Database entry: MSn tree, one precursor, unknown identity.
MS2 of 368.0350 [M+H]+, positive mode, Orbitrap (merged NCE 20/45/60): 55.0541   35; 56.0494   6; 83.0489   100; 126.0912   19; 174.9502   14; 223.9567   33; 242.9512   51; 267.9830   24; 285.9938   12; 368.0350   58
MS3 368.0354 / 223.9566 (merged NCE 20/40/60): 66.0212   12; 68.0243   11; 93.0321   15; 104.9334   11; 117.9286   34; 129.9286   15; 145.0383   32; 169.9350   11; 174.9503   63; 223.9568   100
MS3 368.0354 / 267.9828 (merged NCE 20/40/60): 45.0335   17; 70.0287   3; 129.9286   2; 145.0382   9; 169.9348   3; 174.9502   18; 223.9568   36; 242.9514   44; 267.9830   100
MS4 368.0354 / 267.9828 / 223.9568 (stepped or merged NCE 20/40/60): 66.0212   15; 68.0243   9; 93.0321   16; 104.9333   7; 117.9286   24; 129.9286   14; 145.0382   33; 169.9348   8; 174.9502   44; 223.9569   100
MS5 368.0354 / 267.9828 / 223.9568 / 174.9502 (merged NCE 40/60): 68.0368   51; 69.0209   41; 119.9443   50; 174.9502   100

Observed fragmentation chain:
C13H15BrN5O3+, minus C7H12O3 gives C6H3BrN5+
C13H15BrN5O3+, minus C5H8O2 gives C8H7BrN5O+, minus C2H4O gives C6H3BrN5+
{"formula": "C13H14BrN5O3", "smiles": "O=C(c1nc2ncc(Br)cn2n1)N1CCOCC12CCOC2"}
